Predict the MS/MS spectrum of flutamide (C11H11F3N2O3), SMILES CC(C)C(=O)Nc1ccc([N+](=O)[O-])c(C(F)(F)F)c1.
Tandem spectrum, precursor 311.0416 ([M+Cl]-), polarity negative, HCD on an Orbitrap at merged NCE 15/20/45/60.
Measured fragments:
# SMALL PEAKS
183.0113
# MID-SIZE PEAKS
45.9929 [NO2-], 160.0371, 182.0050, 202.0111, 205.0219 [C10H3F2N2O-]
# BIG PEAKS
275.0635 [C11H10F3N2O3-]
